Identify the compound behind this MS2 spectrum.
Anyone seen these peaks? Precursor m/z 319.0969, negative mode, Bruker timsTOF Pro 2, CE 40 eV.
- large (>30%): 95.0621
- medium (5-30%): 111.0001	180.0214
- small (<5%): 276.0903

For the [M-H]- case the neutral comes to 319.0969 + 1.0073 = 320.1042 Da.
Mass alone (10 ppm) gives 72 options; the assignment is C15H17ClN4O2, error +0.5 ppm, RDBE 9.
Top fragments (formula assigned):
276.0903 C14H15ClN3O-, loss of isocyanic acid (CHNO)
180.0214 C9H7ClNO-, loss of C6H9N3O
111.0001 C6H4Cl-, loss of C9H12N4O2
95.0621 C5H7N2-, loss of C10H9ClN2O2
Candidate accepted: Cc1c(C(=O)NC(C)(C(N)=O)c2cccc(Cl)c2)cnn1C, C15H17ClN4O2.
